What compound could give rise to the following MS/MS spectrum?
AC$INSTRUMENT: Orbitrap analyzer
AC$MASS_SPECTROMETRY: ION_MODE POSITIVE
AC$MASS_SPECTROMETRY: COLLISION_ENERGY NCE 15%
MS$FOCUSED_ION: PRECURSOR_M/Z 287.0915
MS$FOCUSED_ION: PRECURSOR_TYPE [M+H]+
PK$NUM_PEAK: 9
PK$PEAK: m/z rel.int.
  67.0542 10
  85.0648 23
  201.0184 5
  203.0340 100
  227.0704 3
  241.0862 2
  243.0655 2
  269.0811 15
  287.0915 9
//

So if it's [M+H]+, the molecule itself is 287.0915 - 1.0073 = 286.0842 Da.
21 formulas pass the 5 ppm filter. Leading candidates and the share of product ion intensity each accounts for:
C7H16FN4O5P 0.0 ppm, 100%
C16H14O5 +0.3 ppm, 100%
C8H16ClFN4O4 -0.7 ppm, 100%
C14H16F2O2S +1.1 ppm, 100%
Result: C16H14O5 (+0.3 ppm, RDBE 10). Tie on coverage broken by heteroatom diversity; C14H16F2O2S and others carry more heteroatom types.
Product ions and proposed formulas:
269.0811 C16H13O4+, loss of water (H2O)
203.0340 C11H7O4+, loss of C5H8O
201.0184 C11H5O4+, loss of C5H10O
85.0648 C5H9O+, loss of C11H6O4
67.0542 C5H7+, loss of C11H8O5
Assign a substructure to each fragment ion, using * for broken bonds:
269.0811 *C(COc1c2occc2cc2ccc(=O)oc12)C(*)(C)C
203.0340 *Oc1c2occc2cc2ccc(=O)oc12
201.0184 *Oc1c2occc2cc2ccc(=O)oc12
85.0648 *CC1OC1(C)C
Identity: Heraclenin, C16H14O5, structure CC1(C)OC1COc1c2occc2cc2ccc(=O)oc12.
Which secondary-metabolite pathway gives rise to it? Shikimates and Phenylpropanoids > Coumarins > Furocoumarins
